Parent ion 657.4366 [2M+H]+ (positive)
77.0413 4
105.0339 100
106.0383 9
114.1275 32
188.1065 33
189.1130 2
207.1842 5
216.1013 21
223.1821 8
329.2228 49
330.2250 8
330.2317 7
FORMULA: C20H28N2O2
RDBE: 8
SMILES: CCC1CC(C)CN1C(=O)C1CCN(C(=O)c2ccccc2)CC1
INSTRUMENT: Bruker timsTOF Pro 2
COLLISION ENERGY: 60 eV
CCS: 274.4
